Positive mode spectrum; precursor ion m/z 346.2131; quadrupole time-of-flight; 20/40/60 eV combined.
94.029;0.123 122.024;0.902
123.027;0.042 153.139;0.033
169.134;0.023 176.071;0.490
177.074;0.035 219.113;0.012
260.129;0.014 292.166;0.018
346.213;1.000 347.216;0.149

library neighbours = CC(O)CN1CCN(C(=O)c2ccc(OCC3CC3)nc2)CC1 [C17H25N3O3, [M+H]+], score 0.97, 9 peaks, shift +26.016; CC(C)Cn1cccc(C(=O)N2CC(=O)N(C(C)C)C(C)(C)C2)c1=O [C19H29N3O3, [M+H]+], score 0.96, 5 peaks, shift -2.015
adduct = [M+H]+
formula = C19H27N3O3
fragments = 176.071 C10H10NO2+, 122.024 C6H4NO2+, 94.029 C5H4NO+
smiles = O=C(c1ccc(OCC2CC2)nc1)N1CCN(C2CCCC2O)CC1
